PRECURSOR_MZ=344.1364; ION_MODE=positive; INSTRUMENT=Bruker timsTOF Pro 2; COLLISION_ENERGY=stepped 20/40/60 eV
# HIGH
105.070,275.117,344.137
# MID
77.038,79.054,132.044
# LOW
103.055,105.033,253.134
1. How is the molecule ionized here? [M+Na]+
2. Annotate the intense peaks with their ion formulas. 275.117 C16H16N2NaO+; 132.044 C8H6NO+; 105.070 C8H9+
3. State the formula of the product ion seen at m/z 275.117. C16H16N2NaO+
4. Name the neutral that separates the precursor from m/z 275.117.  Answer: C3H3NO
5. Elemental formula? C19H19N3O2
6. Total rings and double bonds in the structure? 12
7. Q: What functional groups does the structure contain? amide; aniline nitrogen; benzene ring
8. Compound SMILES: Cc1ccc(CNC(=O)c2ccccc2NCc2ccon2)cc1
